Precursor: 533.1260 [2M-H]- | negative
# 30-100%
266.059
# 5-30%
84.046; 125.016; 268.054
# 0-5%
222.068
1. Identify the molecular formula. C13H14ClNO3
2. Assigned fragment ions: 266.059 C13H13ClNO3-; 125.016 C7H6Cl-; 84.046 C4H6NO-
3. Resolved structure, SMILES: O=C(O)C1(C(=O)NCCc2ccccc2Cl)CC1
4. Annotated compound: 1-{[2-(2-chlorophenyl)ethyl]carbamoyl}cyclopropane-1-carboxylic acid
5. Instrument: Bruker timsTOF Pro 2
6. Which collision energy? 20/40/60 eV combined
7. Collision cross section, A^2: 222.5
